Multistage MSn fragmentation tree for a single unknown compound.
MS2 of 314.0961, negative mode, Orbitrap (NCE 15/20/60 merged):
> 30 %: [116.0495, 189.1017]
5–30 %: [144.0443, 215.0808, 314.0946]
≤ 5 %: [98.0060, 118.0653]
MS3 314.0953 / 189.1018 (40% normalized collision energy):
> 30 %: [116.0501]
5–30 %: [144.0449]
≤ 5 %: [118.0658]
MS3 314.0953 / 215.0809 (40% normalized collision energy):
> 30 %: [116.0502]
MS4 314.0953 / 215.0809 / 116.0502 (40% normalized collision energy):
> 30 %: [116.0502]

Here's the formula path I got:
C16H16N3O2S-, minus C4H5NS gives C12H11N2O2-, minus C4H5NO2 gives C8H6N-
Precursor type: [M-H]-
Neutral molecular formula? C16H17N3O2S
Suggested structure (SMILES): CCNC(=O)C1Cc2ccccc2N1C(=O)Nc1cccs1
